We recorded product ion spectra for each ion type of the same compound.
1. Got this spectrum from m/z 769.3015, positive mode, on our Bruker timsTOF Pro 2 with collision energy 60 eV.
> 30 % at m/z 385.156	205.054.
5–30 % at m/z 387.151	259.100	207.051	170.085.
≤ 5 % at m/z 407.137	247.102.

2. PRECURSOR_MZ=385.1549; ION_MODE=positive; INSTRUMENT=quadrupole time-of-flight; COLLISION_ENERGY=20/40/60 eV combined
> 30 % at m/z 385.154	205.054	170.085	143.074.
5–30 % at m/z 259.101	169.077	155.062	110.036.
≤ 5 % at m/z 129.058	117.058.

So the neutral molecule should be 384.1471 from 769.3015 as [2M+H]+; 384.1476 from 385.1549 as [M+H]+.
{"formula": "C19H21ClN6O", "fragments": "from the [M+H]+ precursor, 259.101 C15H16ClN2+, 205.054 C11H10ClN2+, 129.058 C9H7N+, 110.036 C4H4N3O+", "smiles": "Cn1cnc(C(=O)N2Cc3cnn(-c4ccccc4Cl)c3CC(C)(C)C2)n1"}
